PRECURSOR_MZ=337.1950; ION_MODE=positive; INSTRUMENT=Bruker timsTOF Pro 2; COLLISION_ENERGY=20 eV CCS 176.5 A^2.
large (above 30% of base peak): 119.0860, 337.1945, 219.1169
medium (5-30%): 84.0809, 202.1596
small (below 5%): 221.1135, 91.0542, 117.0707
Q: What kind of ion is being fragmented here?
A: [M+H]+
Q: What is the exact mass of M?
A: 336.1871
Q: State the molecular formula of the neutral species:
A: C18H28N2O2S
Q: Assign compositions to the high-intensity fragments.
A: 202.1596 C14H20N+, 119.0860 C9H11+, 84.0809 C5H10N+
Q: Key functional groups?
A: sulfone, tertiary amine, benzene ring, piperidine
Q: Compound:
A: 4-{1-[1-(2-methylphenyl)ethyl]piperidin-4-yl}-1lambda6-thiomorpholine-1,1-dione
Q: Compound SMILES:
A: c1(C)ccccc1C(C)N1CCC(N2CCS(=O)(=O)CC2)CC1
